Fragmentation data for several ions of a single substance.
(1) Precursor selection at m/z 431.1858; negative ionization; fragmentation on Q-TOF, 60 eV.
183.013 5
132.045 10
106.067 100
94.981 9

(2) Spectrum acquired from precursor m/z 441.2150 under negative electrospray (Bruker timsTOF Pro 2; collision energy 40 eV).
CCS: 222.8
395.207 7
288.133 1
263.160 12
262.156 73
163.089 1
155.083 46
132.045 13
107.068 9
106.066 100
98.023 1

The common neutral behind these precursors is 396.2164 from 431.1858 as [M+Cl]-; 396.2168 from 441.2150 as [M+HCOO]-.
Question: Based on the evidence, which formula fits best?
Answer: C22H28N4O3
Question: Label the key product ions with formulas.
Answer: from the [M+HCOO]- precursor, 395.207 C22H27N4O3-; 262.156 C14H20N3O2-; 155.083 C7H11N2O2-; 132.045 C8H6NO-; 106.066 C7H8N-
Question: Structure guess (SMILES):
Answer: N(CC1(O)CCN(C(=O)Cc2cnccc2C)CC1)C(=O)Cc1cnccc1C
Question: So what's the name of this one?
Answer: N-({4-hydroxy-1-[2-(4-methylpyridin-3-yl)acetyl]piperidin-4-yl}methyl)-2-(4-methylpyridin-3-yl)acetamide
